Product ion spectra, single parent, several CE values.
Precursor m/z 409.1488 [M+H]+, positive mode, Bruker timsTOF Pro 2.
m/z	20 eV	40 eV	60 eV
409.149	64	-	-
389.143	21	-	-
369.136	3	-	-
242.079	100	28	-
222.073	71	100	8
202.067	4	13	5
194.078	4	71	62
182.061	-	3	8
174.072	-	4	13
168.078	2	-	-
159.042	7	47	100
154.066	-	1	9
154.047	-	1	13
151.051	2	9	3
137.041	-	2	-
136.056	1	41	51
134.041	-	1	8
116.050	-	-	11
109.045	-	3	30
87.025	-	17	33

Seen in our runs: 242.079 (C12H11F3NO+) tops the low-energy scan, 159.042 (C8H6F3+) tops the high-energy scan.
Q: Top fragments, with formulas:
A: 389.143 C19H19F2N4O3+, 242.079 C12H11F3NO+, 159.042 C8H6F3+, 109.045 C7H6F+
Q: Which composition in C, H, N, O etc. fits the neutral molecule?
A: C19H19F3N4O3
Q: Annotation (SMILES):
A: CCn1nc(C(=O)NC2CC(=O)N(Cc3ccccc3C(F)(F)F)C2)ccc1=O
